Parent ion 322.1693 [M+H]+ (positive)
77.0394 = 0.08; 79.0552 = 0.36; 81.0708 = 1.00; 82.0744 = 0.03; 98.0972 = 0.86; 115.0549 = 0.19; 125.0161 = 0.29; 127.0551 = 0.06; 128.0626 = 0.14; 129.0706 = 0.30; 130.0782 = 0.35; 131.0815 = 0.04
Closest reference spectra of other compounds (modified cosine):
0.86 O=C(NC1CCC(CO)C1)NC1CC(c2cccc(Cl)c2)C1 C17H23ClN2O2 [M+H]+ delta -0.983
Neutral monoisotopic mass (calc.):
321.1608
Proposed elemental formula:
C17H24ClN3O
Determine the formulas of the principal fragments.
130.0782 C10H10+; 129.0706 C10H9+; 98.0972 C6H12N+; 81.0708 C6H9+; 79.0552 C6H7+
What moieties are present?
primary amine, urea, benzene ring, aryl chloride
Name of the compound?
1-[(1RS,2RS)-2-aminocyclohexyl]-3-[(1r,3r)-3-(4-chlorophenyl)cyclobutyl]urea
Suggested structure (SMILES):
NC1CCCCC1NC(=O)NC1CC(c2ccc(Cl)cc2)C1
Which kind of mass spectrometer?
Bruker timsTOF Pro 2
Collision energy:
60 eV
